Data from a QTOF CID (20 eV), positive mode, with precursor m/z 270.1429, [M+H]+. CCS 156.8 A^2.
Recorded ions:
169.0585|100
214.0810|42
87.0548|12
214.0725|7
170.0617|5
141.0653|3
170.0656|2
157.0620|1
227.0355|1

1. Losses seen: C4H8 (butene) to 214.0810
2. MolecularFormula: C10H18F3N3O2
3. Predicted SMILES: FC(F)(F)CNC(=O)CN(CC(N)=O)C(C)(C)C
